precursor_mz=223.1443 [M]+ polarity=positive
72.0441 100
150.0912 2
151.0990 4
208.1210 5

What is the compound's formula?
C12H19N2O2+
Which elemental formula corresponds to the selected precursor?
C12H19N2O2+
What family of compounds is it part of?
Benzenoids > Benzene and substituted derivatives > Phenoxy compounds
Key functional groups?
quaternary ammonium; carbamate; benzene ring
What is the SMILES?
CN(C)C(=O)Oc1cccc([N+](C)(C)C)c1
So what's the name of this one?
Neostigmine
Instrument:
Orbitrap ID-X
CE:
NCE 60%
